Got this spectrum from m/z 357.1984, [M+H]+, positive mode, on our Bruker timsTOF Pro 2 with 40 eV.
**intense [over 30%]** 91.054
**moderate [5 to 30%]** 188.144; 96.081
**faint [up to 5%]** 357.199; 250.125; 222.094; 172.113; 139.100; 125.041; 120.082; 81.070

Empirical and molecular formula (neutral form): C21H25FN2O2. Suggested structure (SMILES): CC1CC(NC(=O)COc2ccc(F)cc2)CCN1Cc1ccccc1. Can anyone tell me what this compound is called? N-(1-benzyl-2-methylpiperidin-4-yl)-2-(4-fluorophenoxy)acetamide.
